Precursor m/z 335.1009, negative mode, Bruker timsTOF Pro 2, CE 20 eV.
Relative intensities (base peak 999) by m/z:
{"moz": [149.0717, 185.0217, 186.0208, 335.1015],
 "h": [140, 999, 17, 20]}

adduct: [M-H]-
neutral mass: 336.1086
formula: C17H15F3N2O2
smiles: CC1CN(C(=O)Cc2cccc(C(F)(F)F)c2)c2cccnc2O1
name: 1-{3-methyl-1H,2H,3H-pyrido[2,3-b][1,4]oxazin-1-yl}-2-[3-(trifluoromethyl)phenyl]ethan-1-one
